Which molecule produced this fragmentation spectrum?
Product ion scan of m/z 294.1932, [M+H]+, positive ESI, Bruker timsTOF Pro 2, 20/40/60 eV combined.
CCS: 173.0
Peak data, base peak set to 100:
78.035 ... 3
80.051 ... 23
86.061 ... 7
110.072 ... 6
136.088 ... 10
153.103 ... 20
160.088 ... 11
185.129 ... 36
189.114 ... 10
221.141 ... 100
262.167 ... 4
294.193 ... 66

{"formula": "C14H23N5O2", "smiles": "CCNC(=O)CN1CC(OC)CC1c1nc(C2CC2)n[nH]1"}
